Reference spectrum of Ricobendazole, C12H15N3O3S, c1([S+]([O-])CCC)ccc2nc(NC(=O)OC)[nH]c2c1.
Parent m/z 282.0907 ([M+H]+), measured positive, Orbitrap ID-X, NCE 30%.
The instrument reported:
159.0426 2
162.9739 3
190.0068 5
191.0685 15
192.0768 3
207.0097 8
208.0174 100
222.0331 14
239.0358 17
240.0434 66
